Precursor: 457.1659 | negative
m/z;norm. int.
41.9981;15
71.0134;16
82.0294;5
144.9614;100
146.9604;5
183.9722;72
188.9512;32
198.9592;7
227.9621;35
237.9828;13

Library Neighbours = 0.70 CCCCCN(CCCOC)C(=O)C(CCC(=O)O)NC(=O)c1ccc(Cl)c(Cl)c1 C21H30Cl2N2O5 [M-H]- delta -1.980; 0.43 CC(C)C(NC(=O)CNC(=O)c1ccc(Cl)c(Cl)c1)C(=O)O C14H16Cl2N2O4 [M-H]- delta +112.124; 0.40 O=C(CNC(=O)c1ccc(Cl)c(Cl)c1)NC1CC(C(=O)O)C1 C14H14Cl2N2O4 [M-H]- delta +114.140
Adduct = [M-H]-
Formula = C22H32Cl2N2O4
Class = Organic acids and derivatives > Carboxylic acids and derivatives > Amino acids, peptides, and analogues
Groups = carboxylic acid; amide; benzene ring; aryl chloride
Smiles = CCCCCN(CCCCC)C(=O)C(CCC(=O)O)NC(=O)c1ccc(Cl)c(Cl)c1
Name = Lorglumide
Instrument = Orbitrap ID-X
Collision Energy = 60% (normalized)
